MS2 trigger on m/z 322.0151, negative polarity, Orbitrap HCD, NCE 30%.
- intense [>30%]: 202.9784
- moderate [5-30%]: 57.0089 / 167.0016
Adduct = [M-H]-
Candidate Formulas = C13H11ClN3O3P (-0.9 ppm), C15H8F3NO2S (-1.3 ppm), C14H11Cl2N3O2 (-1.4 ppm), C11H14ClNO6S (-2.0 ppm); 45 CHNOPSFCl formulas within 5 ppm
Formula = C14H11Cl2N3O2
Fragments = 202.9784 C7H5Cl2N2O-, 167.0016 C7H4ClN2O-, 57.0089 CHN2O-
Smiles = O=C(NNC(=O)c1ccc(Cl)cc1Cl)Nc1ccccc1
